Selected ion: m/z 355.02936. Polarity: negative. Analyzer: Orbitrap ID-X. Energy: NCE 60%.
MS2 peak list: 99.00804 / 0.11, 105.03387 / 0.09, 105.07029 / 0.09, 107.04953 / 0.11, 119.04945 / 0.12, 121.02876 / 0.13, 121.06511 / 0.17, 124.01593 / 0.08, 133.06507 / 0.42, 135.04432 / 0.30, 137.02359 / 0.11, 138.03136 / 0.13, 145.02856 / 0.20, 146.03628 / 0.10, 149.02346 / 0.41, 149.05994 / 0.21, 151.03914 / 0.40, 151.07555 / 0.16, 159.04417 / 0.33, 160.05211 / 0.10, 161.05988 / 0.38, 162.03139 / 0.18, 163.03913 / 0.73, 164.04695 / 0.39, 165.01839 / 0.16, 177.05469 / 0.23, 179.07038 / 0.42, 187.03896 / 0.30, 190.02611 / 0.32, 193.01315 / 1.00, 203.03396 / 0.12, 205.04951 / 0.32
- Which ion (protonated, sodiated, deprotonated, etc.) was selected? [M-H]-
- Theoretical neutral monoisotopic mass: 356.0380
- Precursor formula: C14H11O11-
- Base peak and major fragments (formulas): 193.01315 C9H5O5-; 164.04695 C9H8O3-; 163.03913 C9H7O3-; 151.03914 C8H7O3-; 149.02346 C8H5O3-
- What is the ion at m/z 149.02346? C8H5O3-
- What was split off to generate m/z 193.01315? C5H6O6
- Assigned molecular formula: C14H12O11
- What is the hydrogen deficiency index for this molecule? 9
- What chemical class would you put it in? Benzenoids > Benzene and substituted derivatives
- Please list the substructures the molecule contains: carboxylic acid; lactone; phenol; benzene ring
- Can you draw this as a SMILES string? O=C(O)CC(C(=O)O)C1c2c(cc(O)c(O)c2O)C(=O)OC1C(=O)O
- Best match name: (2R)-2-[(3S)-3-carboxy-5,6,7-trihydroxy-1-oxo-3,4-dihydro-1H-2-benzopyran-4-yl]butanedioic acid
